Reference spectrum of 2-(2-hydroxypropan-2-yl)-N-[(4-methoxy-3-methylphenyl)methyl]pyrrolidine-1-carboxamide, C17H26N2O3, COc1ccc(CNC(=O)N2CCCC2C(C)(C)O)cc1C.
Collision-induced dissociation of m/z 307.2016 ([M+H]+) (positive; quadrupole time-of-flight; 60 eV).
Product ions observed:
135.081;1000 "C9H11O+"
91.054;637 "C7H7+"
112.113;240 "C7H14N+"
120.057;207 "C8H8O+"
97.089;146 "C6H11N+"
96.081;132 "C6H10N+"
84.081;112 "C5H10N+"
119.049;98 "C8H7O+"
79.055;89 "C6H7+"
105.070;81 "C8H9+"
77.039;65 "C6H5+"
103.054;42 "C8H7+"
95.086;38 "C7H11+"
82.065;32 "C5H8N+"
65.039;31 "C5H5+"
110.096;28 "C7H12N+"
Collision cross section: 181.0
